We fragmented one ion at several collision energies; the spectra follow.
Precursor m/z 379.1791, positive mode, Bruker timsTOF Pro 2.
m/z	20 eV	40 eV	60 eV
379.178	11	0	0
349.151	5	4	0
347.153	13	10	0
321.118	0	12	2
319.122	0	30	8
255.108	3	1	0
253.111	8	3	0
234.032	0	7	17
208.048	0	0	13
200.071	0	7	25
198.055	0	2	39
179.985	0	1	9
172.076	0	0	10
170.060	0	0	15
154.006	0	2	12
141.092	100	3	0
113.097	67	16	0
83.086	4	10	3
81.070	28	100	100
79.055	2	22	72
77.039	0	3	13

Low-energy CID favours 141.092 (C8H13O2+), whereas high-energy CID favours 81.070 (C6H9+).
Adduct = [M+H]+
Fragments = 347.153 C19H24ClN2O2+, 319.122 C17H20ClN2O2+, 234.032 C12H9ClNO2+, 200.071 C12H10NO2+, 198.055 C12H8NO2+, 170.060 C11H8NO+, 154.006 C7H5ClNO+, 141.092 C8H13O2+
Formula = C20H27ClN2O3
Smiles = COCCC1(C(=O)Nc2cc(C(=O)N3CCCCC3)ccc2Cl)CCC1
Name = N-[2-chloro-5-(piperidine-1-carbonyl)phenyl]-1-(2-methoxyethyl)cyclobutane-1-carboxamide
